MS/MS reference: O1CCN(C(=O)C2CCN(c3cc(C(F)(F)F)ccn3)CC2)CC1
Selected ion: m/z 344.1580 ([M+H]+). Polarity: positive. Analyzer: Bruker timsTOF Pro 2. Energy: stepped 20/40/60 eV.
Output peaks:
mass/charge int         Annotation
-----------------------------------
88.0759     6           C4H10NO+
95.0494     2           C6H7O+
146.0219    15          C6H3F3N+
148.0373    3           C6H5F3N+
163.0483    5           C6H6F3N2+
173.0328    2           C7H4F3N2+
175.0485    100         C7H6F3N2+
182.1178    4           C10H16NO2+
187.0485    3           C8H6F3N2+
200.0593    2
201.0641    20          C9H8F3N2+
213.0642    4           C10H8F3N2+
227.0795    8           C11H10F3N2+
229.0954    38          C11H12F3N2+
239.0795    7           C12H10F3N2+
257.0901    59          C12H12F3N2O+
344.1585    93          C16H21F3N3O2+
Collision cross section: 176.4
